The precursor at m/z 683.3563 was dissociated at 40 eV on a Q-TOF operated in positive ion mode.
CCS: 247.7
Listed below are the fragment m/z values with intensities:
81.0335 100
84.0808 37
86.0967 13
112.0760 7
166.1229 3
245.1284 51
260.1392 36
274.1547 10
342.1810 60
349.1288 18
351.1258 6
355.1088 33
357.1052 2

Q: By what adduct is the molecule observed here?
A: [2M+H]+
Q: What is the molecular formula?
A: C19H23N3O3
Q: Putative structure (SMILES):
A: CC1CCN(C(=O)NCc2cccc(C(=O)NCc3ccco3)c2)C1
